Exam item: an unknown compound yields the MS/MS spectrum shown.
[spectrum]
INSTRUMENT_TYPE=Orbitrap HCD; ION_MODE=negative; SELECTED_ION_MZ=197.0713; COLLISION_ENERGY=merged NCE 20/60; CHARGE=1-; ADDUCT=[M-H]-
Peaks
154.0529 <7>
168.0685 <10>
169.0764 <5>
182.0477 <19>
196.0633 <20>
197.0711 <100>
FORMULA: C12H10N2O
SMILES: Cc1[nH]ccc2c1[nH]c1cc(=O)ccc12
NAME: Harmol
REPORTED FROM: Peganum harmala, Passiflora incarnata, among others
